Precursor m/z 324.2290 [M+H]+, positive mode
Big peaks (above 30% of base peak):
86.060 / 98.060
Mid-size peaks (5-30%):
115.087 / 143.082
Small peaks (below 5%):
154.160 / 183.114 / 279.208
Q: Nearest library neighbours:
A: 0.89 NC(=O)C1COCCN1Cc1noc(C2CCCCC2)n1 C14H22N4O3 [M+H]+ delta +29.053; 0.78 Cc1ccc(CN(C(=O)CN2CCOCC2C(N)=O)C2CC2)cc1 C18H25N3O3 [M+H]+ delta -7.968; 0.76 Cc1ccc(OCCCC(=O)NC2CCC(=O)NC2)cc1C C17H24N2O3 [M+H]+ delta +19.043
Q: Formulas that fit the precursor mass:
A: C10H29N9OS (+0.5 ppm), C17H29N3O3 (+2.6 ppm), C15H26FN7 (-5.1 ppm); 15 CHNOPSFCl formulas within 10 ppm
Q: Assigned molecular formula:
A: C17H29N3O3
Q: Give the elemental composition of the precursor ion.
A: C17H30N3O3+
Q: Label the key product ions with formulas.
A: 279.208 C16H27N2O2+; 183.114 C9H15N2O2+; 143.082 C6H11N2O2+; 115.087 C5H11N2O+; 98.060 C5H8NO+; 86.060 C4H8NO+
Q: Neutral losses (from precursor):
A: CH3NO (formamide (or NH3 + CO)) to 279.208
Q: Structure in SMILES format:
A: CC1CCC(N(C(=O)CN2CCOCC2C(N)=O)C2CC2)CC1
Q: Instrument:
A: Bruker timsTOF Pro 2
Q: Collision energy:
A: 40 eV
Q: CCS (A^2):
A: 182.9
